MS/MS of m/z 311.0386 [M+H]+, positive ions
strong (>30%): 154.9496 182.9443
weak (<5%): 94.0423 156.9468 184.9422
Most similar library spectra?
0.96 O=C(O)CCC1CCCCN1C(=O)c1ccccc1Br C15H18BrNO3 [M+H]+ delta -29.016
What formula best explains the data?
C13H15BrN2O2
In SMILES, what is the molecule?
CC1CN(C(=O)c2ccccc2Br)CC1C(N)=O
MS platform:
Bruker timsTOF Pro 2
CE:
40 eV
CCS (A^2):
156.3
